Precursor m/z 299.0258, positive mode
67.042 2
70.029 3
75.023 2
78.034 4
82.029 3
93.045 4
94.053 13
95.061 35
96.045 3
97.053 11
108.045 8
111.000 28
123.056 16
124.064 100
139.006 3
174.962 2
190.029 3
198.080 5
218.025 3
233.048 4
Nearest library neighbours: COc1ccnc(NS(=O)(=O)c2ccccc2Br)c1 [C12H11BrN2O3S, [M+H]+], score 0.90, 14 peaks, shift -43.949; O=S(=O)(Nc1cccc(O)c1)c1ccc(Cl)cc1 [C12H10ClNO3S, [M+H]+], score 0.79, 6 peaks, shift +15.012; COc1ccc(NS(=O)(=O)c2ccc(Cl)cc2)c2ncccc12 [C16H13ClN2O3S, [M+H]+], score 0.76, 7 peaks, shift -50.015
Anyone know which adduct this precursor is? [M+H]+
Molecular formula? C12H11ClN2O3S
Assign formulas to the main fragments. 124.064 C6H8N2O+, 123.056 C6H7N2O+, 111.000 C6H4Cl+, 95.061 C5H7N2+, 94.053 C5H6N2+
Which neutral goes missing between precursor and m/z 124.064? C6H4ClO2S
RDBE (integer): 8
Substructures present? methoxy, sulfonamide, benzene ring, pyridine, aryl chloride
Connectivity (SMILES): COc1ccnc(NS(=O)(=O)c2ccc(Cl)cc2)c1
MS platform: Bruker timsTOF Pro 2
Energy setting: 40 eV
Collision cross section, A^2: 164.9
